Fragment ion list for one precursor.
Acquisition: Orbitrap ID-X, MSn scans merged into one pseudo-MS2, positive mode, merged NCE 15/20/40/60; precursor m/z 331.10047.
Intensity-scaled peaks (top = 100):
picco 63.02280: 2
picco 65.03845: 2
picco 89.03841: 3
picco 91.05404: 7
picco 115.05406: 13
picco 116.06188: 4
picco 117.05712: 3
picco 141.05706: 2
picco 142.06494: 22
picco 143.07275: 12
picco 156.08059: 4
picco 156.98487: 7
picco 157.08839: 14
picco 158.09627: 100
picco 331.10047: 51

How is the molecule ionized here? [M+H]+
Q: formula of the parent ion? C18H17ClFN2O+
To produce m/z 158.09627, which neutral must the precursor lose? C7H5ClFNO
What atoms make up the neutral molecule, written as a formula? C18H16ClFN2O
Notes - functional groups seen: amide; benzene ring; indole; aryl fluoride; aryl chloride
Structure, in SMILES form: Cc1cc2cc(CNC(=O)c3c(F)cccc3Cl)ccc2n1C
